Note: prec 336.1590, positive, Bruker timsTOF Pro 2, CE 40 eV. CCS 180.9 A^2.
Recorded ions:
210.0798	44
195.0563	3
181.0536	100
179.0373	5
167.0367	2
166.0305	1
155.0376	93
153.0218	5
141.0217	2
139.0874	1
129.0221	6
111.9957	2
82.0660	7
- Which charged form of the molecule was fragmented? [M+H]+
- Neutral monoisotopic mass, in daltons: 335.1513
- Which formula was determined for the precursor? C16H23ClN5O+
- Main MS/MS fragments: 210.0798 C10H13ClN3+, 181.0536 C9H10ClN2+, 155.0376 C7H8ClN2+
- Can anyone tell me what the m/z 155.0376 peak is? C7H8ClN2+
- Product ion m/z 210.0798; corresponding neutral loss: C6H10N2O
- Formula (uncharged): C16H22ClN5O
- What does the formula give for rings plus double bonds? 8
- Detected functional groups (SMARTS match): amide; tertiary amine; aniline nitrogen; nitrile; pyridine; piperazine; aryl chloride
- Putative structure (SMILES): CN(CCC#N)C(=O)CCN1CCN(c2cc(Cl)ccn2)CC1
